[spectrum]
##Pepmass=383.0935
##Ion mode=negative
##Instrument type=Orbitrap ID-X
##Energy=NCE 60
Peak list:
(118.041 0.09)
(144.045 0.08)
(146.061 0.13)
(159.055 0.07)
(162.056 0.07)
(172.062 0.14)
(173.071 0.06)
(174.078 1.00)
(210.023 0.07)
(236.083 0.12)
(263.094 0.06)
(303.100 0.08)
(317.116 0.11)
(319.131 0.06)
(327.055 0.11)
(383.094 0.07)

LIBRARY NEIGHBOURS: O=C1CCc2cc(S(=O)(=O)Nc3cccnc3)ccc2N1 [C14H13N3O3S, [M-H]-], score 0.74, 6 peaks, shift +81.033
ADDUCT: [M-H]-
CANDIDATE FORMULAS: C12H19F2N4O6P (-0.7 ppm), C17H16N6O3S (+0.8 ppm), C13H25Cl2F3N2OS (-2.3 ppm), C13H22Cl2F4N2O2 (+3.5 ppm); 84 CHNOPSFCl formulas within 5 ppm
FORMULA: C17H16N6O3S
SMILES: Cn1cnnc1-c1cncc(NS(=O)(=O)c2ccc3c(c2)CCC(=O)N3)c1
